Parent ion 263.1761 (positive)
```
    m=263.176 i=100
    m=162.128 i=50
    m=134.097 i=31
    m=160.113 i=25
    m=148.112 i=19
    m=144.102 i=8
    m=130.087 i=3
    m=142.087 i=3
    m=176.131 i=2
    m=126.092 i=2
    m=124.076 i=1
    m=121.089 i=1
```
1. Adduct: [M+H]+
2. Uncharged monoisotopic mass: 262.1681
3. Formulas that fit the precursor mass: C15H22N2O2 (+2.7 ppm), C10H23ClN6 (+5.9 ppm), C8H19FN8O (+8.5 ppm); 7 CHNOPSFCl formulas within 10 ppm
4. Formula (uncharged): C15H22N2O2
5. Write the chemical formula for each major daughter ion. 162.128 C11H16N+, 160.113 C11H14N+, 148.112 C10H14N+, 144.102 C7H14NO2+, 134.097 C9H12N+
6. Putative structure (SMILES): CC1CN(C)c2ccccc2CN1CCCC(=O)O
7. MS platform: Bruker timsTOF Pro 2
8. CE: 20 eV
9. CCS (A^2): 157.8
